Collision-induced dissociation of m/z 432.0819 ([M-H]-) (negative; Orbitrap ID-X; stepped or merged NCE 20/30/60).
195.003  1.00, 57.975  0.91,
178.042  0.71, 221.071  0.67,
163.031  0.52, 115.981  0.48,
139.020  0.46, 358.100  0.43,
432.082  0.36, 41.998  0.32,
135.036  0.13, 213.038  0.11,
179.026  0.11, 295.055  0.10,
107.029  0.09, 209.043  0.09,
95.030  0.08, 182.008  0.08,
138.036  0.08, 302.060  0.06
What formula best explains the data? C23H16FN3O3S. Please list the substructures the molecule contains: amide, ketone, thioether, benzene ring, aryl fluoride. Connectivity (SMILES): O=C(CSc1nnc(-c2cccc(F)c2)o1)Nc1ccccc1C(=O)c1ccccc1. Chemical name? N-(2-benzoylphenyl)-2-[[5-(3-fluorophenyl)-1,3,4-oxadiazol-2-yl]sulfanyl]acetamide.
